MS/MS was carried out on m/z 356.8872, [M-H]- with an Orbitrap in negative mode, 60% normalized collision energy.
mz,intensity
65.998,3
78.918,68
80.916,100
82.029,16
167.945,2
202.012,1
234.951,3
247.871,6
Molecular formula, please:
C11H8Br2N2O2
